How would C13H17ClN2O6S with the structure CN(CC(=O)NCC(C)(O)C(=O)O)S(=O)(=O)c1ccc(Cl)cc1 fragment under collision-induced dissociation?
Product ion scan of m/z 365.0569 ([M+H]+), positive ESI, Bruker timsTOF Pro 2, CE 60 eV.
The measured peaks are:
x=74.0158 y=3; x=75.0231 y=8; x=111.0000 y=100; x=139.0063 y=12; x=174.9616 y=6
CCS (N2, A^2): 179.8
